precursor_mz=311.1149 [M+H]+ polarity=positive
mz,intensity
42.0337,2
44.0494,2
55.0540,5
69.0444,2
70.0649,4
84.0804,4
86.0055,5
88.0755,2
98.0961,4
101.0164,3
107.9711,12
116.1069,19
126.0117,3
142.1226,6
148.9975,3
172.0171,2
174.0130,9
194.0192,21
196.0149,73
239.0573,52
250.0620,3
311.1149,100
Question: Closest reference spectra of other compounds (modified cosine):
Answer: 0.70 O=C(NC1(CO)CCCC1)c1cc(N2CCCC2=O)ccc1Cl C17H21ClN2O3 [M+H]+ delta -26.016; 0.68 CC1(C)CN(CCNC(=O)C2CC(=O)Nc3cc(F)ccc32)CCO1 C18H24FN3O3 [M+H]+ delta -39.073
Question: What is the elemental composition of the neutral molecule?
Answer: C11H17F3N4OS
Question: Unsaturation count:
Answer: 4
Question: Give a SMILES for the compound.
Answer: CC1(C)CN(CCNc2nc(C(F)(F)F)ns2)CCO1
Question: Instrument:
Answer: Orbitrap ID-X
Question: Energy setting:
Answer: NCE 20/30/60 merged
